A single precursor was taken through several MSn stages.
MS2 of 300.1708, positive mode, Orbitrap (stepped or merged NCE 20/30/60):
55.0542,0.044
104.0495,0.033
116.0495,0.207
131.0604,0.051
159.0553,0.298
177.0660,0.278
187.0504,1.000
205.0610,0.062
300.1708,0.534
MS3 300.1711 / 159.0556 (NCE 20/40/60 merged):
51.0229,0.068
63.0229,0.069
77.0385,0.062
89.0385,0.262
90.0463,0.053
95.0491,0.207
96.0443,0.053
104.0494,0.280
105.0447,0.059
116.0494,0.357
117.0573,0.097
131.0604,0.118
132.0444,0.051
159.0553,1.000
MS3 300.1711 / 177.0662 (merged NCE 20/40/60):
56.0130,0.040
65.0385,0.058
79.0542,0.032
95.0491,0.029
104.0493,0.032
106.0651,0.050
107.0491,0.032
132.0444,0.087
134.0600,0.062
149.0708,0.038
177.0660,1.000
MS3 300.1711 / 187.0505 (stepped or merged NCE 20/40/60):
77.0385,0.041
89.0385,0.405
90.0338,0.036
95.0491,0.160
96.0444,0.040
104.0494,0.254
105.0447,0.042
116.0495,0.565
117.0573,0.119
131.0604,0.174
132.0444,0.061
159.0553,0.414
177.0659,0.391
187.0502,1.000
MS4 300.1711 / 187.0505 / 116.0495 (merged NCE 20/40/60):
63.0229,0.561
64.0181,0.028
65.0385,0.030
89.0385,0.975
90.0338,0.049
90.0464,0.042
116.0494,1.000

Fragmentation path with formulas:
C17H22N3O2+, minus C8H15NO gives C9H7N2O+
C17H22N3O2+, minus C7H15N gives C10H7N2O2+, minus C2HNO2 gives C8H6N+
ADDUCT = [M+H]+
FORMULA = C17H21N3O2
SMILES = CC1CCCN(C(=O)c2cccc(-n3cc[nH]c3=O)c2)CC1
